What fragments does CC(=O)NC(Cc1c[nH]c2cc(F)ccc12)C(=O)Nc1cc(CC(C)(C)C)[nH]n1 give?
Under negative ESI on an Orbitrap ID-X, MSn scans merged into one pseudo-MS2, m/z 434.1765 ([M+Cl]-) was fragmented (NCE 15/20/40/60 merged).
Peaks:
WEAK, ≤ 5 %: m/z 356.1890 [C19H23FN5O-]; 304.1773
MEDIUM, 5–30 %: m/z 137.0831 [C6H9N4-]; 98.0243 [C4H4NO2-]
STRONG, > 30 %: m/z 398.1995 [C21H25FN5O2-]; 251.1511 [C12H19N4O2-]; 209.1401 [C10H17N4O-]; 152.1189 [C8H14N3-]
